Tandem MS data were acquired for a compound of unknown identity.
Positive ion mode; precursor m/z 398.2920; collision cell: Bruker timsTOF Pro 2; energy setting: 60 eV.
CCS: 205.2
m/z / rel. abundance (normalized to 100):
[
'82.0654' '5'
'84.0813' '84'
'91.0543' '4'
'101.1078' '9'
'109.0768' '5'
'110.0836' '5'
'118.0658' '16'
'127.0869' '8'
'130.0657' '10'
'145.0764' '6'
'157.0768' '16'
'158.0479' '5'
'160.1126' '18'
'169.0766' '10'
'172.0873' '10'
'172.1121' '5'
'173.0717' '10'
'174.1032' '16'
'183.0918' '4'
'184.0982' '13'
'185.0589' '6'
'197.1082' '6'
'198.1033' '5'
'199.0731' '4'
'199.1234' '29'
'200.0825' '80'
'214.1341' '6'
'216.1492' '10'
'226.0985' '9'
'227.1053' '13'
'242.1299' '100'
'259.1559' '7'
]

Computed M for [M+H]+: 398.2920 - 1.0073 = 397.2847
10 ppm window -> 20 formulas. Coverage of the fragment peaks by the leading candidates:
C15H37ClFN9 +0.7 ppm, 57%
C23H35N5O +1.4 ppm, 97%
C20H36FN5O2 -1.5 ppm, 30%
Of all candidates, C23H35N5O explains the product ions best (+1.4 ppm, RDBE 9).
So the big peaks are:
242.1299 C14H16N3O+, loss of C9H20N2
227.1053 C13H13N3O+, loss of C10H23N2
200.0825 C11H10N3O+, loss of C12H26N2
199.1234 C13H15N2+, loss of C10H21N3O
184.0982 C12H12N2+, loss of C11H24N3O
174.1032 C10H12N3+, loss of C13H24N2O
172.0873 C10H10N3+, loss of C13H26N2O
157.0768 C10H9N2+, loss of C13H27N3O
84.0813 C5H10N+, loss of C18H26N4O; tetrahydropyridinium (piperidine type)
Parts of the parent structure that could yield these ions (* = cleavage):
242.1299 *C(=O)Nc1cnn(-c2ccccc2C)c1C(C)C
200.0825 *C(=O)Nc1cnn(-c2ccccc2C)c1*
199.1234 *c1cnn(-c2ccccc2C)c1C(C)C
174.1032 *Nc1cnn(-c2ccccc2C)c1*
Output: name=1-(1-tert-butylpiperidin-4-yl)-3-[1-(2-methylphenyl)-5-(propan-2-yl)-1H-pyrazol-4-yl]urea; formula=C23H35N5O; smiles=Cc1ccccc1-n1ncc(NC(=O)NC2CCN(C(C)(C)C)CC2)c1C(C)C
